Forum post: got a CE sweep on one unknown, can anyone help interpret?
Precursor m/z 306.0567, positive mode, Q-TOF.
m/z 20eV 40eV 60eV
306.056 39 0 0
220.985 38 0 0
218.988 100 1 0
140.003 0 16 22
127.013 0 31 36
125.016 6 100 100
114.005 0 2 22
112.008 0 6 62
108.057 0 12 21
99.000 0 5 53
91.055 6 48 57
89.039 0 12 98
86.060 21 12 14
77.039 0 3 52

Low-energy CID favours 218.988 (C8H8ClO3S+), whereas high-energy CID favours 125.016 (C7H6Cl+).
1. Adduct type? [M+H]+
2. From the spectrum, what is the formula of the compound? C12H16ClNO4S
3. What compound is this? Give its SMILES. COc1cc(C)c(Cl)cc1S(=O)(=O)N1CCOCC1
4. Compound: 4-(5-chloro-2-methoxy-4-methylbenzenesulfonyl)morpholine
